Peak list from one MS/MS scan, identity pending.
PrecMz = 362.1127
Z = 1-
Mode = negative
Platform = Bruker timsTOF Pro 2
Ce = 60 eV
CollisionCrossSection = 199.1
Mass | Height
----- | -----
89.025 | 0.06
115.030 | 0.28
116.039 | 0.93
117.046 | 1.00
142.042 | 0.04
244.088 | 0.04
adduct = [M-H]-
neutral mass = 363.1195
precursor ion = C18H15F3N3O2-
formula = C18H16F3N3O2
groups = amide; benzene ring; imidazole; trifluoromethyl
smiles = c1cc2[nH]cnc2cc1C(=O)NCc1ccc(COCC(F)(F)F)cc1
